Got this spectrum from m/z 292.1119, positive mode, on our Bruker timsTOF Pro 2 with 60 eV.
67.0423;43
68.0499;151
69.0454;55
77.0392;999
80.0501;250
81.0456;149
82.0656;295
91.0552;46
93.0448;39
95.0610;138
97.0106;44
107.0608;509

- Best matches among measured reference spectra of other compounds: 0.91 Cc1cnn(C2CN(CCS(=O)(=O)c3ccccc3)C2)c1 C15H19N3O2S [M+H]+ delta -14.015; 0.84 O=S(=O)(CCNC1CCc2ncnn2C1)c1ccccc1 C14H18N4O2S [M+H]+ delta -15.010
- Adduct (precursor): [M+H]+
- Formulas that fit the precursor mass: C10H20ClF2NO4 (-0.9 ppm), C14H17N3O2S (+1.6 ppm), C11H18FN3O3S (-2.3 ppm), C9H12F3N7O (-3.2 ppm); 36 CHNOPSFCl formulas within 10 ppm
- Provide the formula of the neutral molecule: C14H17N3O2S
- Main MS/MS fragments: 107.0608 C6H7N2+; 82.0656 C5H8N+; 77.0392 C6H5+
- How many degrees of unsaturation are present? 8
- Structure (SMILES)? O=S(=O)(CCN1CC(n2cccn2)C1)c1ccccc1
